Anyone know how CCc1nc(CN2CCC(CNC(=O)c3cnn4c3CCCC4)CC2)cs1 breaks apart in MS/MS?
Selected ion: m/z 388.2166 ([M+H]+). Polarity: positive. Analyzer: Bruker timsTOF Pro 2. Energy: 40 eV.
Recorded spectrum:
# Intense (> 30 %)
149.071 [C8H9N2O+],126.038 [C6H8NS+]
# Moderate (5–30 %)
223.127 [C12H19N2S+]
# Faint (≤ 5 %)
388.217 [C20H30N5OS+],248.122 [C13H18N3S+],70.995
